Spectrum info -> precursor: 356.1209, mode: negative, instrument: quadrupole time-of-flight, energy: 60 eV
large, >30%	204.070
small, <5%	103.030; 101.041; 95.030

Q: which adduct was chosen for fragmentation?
[M-H]-
Provide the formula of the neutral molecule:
C22H16FN3O
Elucidated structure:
O=C(NCc1ccccc1F)c1cc(-c2ccncc2)nc2ccccc12
